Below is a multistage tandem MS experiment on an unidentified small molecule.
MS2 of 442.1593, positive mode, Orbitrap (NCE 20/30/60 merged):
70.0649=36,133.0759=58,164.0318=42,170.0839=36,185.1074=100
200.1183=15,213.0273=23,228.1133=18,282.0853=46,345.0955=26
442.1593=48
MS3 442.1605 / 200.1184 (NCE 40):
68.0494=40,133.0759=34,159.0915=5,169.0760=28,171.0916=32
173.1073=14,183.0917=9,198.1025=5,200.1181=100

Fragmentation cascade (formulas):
C21H19F3N7O+, minus C9H5F3N4O gives C12H14N3+
Adduct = [M+H]+
Formula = C21H18F3N7O
Smiles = Cc1ccc2nc(C3CCCN3C(=O)c3cn(-c4ccc(C(F)(F)F)cn4)nn3)[nH]c2c1
